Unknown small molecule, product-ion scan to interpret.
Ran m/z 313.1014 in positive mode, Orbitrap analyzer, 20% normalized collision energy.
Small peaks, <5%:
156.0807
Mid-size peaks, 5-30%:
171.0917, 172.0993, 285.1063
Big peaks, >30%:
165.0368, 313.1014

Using [M+H]+, the arithmetic 313.1014 - 1.0073 gives 312.0941 Da for M.
With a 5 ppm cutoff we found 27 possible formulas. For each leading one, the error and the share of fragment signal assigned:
C14H17FN2O3S -0.9 ppm, 100%
C8H18FN6O2PS +2.4 ppm, 100%
C17H16N2O2S +2.8 ppm, 100%
Coverage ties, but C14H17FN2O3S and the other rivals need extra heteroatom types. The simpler C17H16N2O2S is right (+2.8 ppm; RDBE 11).
Breaking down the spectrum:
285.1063 C16H17N2OS+, loss of carbon monoxide (CO)
165.0368 C9H9OS+, loss of C8H8N2O
These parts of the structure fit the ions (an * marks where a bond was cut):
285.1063 *CN(C(=O)c1ccc(SCC)cc1)c1ccccc1N*
165.0368 *C(=O)c1ccc(SCC)cc1
The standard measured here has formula C17H16N2O2S and structure c1cc(SCC)ccc1C(=O)N1CC(=O)Nc2ccccc21.
